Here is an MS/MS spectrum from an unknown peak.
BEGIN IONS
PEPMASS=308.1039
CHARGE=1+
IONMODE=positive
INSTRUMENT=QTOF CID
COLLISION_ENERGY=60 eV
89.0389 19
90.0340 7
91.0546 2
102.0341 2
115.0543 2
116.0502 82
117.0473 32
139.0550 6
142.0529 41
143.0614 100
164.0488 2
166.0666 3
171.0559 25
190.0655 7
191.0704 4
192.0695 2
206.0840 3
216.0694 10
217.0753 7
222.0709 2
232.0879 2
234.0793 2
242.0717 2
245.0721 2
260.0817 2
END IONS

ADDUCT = [M+H]+
NEUTRAL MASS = 307.0957
PRECURSOR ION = C17H14N3O3+
FRAGMENTS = 190.0655 C14H8N+; 171.0559 C10H7N2O+; 143.0614 C9H7N2+; 142.0529 C9H6N2+; 90.0340 C6H4N+; 89.0389 C7H5+
FORMULA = C17H13N3O3
SMILES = O=C(O)c1cccc(NC(=O)c2cccc(-n3cccn3)c2)c1
